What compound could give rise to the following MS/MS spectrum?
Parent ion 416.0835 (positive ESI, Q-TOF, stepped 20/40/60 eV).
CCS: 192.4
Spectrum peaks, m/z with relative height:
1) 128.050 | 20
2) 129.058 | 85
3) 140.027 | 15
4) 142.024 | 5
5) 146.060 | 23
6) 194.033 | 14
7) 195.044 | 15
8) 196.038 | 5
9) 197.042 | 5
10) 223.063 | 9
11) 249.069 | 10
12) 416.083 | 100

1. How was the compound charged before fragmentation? [M+H]+
2. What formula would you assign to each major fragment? 249.069 C12H13N2O2S+, 223.063 C11H12ClN2O+, 146.060 C9H8NO+, 140.027 C7H7ClN+, 129.058 C9H7N+, 128.050 C9H6N+
3. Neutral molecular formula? C20H18ClN3O3S
4. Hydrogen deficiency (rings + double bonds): 13
5. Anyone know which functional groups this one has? lactam; sulfonamide; benzene ring; pyridine; aryl chloride
6. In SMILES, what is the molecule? CN(C1CCN(c2ccccc2Cl)C1=O)S(=O)(=O)c1cccc2cnccc12
